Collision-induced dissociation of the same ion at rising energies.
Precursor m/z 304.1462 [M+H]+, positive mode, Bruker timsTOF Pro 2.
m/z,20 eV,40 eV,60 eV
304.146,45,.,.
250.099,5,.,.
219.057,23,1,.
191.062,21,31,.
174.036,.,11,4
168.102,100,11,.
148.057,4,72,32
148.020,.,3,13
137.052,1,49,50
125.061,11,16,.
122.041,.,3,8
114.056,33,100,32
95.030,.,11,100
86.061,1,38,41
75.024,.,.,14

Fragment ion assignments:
219.057 C11H8FN2O2+; 191.062 C10H8FN2O+; 174.036 C10H5FNO+; 148.020 C8H3FNO+; 137.052 C7H6FN2+; 95.030 C6H4F+; 86.061 C4H8NO+
Which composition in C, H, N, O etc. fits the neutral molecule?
C16H18FN3O2
SMILES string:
C1(N(C)C(=O)CCc2nc(-c3ccc(F)cc3)no2)CCC1
